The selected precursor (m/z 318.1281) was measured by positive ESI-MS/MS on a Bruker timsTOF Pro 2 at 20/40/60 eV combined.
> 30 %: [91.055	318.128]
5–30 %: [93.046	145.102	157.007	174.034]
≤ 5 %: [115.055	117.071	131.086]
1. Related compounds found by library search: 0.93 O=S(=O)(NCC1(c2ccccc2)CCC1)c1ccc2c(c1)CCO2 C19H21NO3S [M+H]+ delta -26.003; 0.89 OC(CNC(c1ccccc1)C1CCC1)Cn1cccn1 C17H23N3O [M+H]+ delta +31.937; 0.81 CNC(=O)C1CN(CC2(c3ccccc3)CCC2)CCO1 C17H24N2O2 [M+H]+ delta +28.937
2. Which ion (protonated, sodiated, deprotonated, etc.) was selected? [M+H]+
3. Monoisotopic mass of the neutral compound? 317.1198
4. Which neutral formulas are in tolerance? C16H19N3O2S (+3.2 ppm), C15H21ClFNO3 (+4.5 ppm), C21H19NS (-9.5 ppm); 49 CHNOPSFCl formulas within 10 ppm
5. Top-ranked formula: C16H19N3O2S
6. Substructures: sulfonamide; benzene ring; pyridine
7. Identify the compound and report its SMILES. NS(=O)(=O)c1cccnc1NCC1(c2ccccc2)CCC1
